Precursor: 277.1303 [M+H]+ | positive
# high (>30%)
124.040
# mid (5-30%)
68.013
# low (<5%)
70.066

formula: C13H16N4O3
fragments: 124.040 C6H6NO2+; 68.013 C3H2NO+
name: 3-[1-(5-ethyl-1,3-oxazole-4-carbonyl)pyrrolidin-2-yl]-5-methyl-1,2,4-oxadiazole
smiles: CCc1ocnc1C(=O)N1CCCC1c1noc(C)n1
instrument: Bruker timsTOF Pro 2
collision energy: 60 eV
ccs: 157.4
